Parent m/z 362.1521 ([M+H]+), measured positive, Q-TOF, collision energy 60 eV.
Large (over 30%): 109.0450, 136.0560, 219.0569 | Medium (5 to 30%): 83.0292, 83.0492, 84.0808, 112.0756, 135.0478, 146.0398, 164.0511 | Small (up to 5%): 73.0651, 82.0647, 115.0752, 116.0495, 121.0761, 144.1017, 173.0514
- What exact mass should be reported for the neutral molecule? 361.1438
- Anyone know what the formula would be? C18H20FN3O4
- Functional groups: ester, amide, methoxy, benzene ring, pyrrolidine, pyrazole, aryl fluoride
- Predicted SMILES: COC(=O)C1CN(C(=O)c2nn(-c3ccc(F)cc3C)cc2O)CC1C
